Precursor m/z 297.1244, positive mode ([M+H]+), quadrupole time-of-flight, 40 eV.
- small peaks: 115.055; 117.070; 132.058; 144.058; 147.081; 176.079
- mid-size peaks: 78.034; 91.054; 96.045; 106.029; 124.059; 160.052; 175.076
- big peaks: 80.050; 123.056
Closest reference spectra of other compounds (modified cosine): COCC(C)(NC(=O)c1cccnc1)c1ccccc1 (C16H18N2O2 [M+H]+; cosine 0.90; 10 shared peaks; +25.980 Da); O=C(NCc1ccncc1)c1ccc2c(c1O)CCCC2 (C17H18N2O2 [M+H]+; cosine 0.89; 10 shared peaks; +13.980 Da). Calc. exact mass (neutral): 296.1161. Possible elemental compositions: C17H16N2O3 (+3.5 ppm), C9H17F5N2O3 (+4.0 ppm), C12H22FO5P (-6.0 ppm); 33 CHNOPSFCl formulas within 10 ppm. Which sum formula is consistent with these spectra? C17H16N2O3. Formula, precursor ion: C17H17N2O3+. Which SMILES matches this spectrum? c1(C(C)NC(=O)c2cccnc2)cc2cccc(OC)c2o1. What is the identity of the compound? N-[1-(7-methoxy-1-benzofuran-2-yl)ethyl]pyridine-3-carboxamide.
